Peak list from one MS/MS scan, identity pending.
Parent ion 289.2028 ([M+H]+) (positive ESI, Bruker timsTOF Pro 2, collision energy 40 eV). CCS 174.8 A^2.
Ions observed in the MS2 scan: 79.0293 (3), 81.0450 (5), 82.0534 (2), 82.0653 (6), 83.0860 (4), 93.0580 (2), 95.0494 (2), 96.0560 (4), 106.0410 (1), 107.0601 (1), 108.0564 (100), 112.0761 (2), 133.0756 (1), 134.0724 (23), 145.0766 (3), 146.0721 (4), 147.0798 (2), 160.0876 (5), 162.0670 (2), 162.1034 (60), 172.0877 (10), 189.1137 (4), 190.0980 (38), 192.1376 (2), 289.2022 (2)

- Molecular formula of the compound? C16H24N4O
- Which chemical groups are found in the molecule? amide, aniline nitrogen, piperidine
- Assigned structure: O=C(NC1CCCCC1)C1CCN(c2cnccn2)CC1
